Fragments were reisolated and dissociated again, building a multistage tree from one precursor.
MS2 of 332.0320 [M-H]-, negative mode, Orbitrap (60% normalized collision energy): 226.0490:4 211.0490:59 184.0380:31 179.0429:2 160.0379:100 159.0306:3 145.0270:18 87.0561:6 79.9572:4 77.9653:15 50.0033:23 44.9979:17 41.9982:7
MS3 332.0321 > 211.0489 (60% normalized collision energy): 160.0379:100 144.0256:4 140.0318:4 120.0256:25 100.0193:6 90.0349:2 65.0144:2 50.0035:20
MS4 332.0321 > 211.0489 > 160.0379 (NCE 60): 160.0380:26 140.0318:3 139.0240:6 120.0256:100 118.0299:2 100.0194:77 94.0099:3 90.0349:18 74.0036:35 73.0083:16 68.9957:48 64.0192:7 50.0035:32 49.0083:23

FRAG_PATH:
C12H9F3N3O3S- -(C2H3NO3S)-> C10H6F3N2- -(C3HN)-> C7H5F3N-
Which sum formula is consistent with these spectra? C12H10F3N3O3S. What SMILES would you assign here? CC(=O)NS(=O)(=O)c1cnn(-c2cccc(C(F)(F)F)c2)c1.
